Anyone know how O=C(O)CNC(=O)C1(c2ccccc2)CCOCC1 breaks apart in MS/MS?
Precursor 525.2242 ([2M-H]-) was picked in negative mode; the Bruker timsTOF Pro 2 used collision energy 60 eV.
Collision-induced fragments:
Tall (above 30% of base peak) at m/z 262.108.
Medium (5-30%) at m/z 100.003	161.096	188.109.
Short (below 5%) at m/z 200.108.
Collision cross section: 225.1
